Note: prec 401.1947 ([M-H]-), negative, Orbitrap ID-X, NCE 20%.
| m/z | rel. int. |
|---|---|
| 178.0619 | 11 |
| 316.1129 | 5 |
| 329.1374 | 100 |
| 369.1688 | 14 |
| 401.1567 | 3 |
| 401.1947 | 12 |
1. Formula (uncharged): C19H26N6O4
2. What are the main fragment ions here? 369.1688 C18H21N6O3-; 329.1374 C15H17N6O3-; 178.0619 C8H8N3O2-
3. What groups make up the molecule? amide; methoxy; imidazole; pyrimidine
4. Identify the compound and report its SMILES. C(CCNC(=O)c1cc2c(=O)n(C)c(=O)n(C)c2n1CCCOC)n1ccnc1
